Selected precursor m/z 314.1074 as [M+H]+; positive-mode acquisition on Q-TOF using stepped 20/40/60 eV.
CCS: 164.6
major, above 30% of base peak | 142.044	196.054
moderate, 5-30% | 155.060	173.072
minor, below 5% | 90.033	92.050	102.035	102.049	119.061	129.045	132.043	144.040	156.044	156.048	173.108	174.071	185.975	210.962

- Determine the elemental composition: C15H15N5OS
- Assign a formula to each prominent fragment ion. 196.054 C8H10N3OS+, 173.072 C10H9N2O+, 142.044 C5H8N3S+
- Ring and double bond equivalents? 11
- What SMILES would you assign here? N#Cc1ccccc1NC(=O)CCSc1nncn1C1CC1
